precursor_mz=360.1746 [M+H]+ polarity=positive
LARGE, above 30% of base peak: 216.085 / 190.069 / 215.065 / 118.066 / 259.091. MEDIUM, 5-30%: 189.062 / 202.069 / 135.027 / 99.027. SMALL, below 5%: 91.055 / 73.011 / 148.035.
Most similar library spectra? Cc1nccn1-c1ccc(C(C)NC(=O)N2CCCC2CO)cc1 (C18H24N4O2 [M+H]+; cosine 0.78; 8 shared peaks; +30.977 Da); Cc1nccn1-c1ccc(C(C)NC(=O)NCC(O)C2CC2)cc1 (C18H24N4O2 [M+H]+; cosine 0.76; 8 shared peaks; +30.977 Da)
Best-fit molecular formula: C19H25N3O2S
Interpreted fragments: 259.091 C14H15N2OS+, 216.085 C13H14NS+, 215.065 C12H11N2S+, 202.069 C12H12NS+, 190.069 C11H12NS+, 189.062 C11H11NS+, 91.055 C7H7+
Any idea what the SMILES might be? Cc1ccc(-c2nc(C)c(C(C)NC(=O)NC3CCOCC3)s2)cc1
Which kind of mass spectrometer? Bruker timsTOF Pro 2
Which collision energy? 60 eV
Collision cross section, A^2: 197.1
